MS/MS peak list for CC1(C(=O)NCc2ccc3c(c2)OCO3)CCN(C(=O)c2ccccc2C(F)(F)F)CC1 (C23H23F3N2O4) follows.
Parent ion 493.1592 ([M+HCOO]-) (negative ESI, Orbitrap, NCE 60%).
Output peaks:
41.998 : 7% CNO-, 44.998 : 75% CHO2-, 145.026 : 100%, 189.016 : 5%
